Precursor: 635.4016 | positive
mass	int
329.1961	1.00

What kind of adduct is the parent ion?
[2M+Na]+
Mass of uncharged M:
306.2056
Identify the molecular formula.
C16H26N4O2
MS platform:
Bruker timsTOF Pro 2
CE:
20/40/60 eV combined
CCS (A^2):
281.6
